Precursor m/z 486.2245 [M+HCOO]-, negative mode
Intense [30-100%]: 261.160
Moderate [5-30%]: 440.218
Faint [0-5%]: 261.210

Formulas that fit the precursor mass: C24H31N3O5 (-0.2 ppm), C21H35ClF3NO3 (+1.2 ppm), C27H30F3NO (-3.7 ppm), C18H36ClN3O7 (+4.8 ppm); 48 CHNOPSFCl formulas within 5 ppm
What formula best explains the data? C24H31N3O5
Give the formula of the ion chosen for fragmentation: C25H32N3O7-
Name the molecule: N1-(3,5-DIMETHOXYPHENYL)-N3-[(3-METHOXYPHENYL)METHYL]-3-METHYLPIPERIDINE-1,3-DICARBOXAMIDE
SMILES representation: COc1cccc(CNC(=O)C2(C)CCCN(C(=O)Nc3cc(OC)cc(OC)c3)C2)c1
Which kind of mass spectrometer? Orbitrap ID-X
CE: NCE 20%
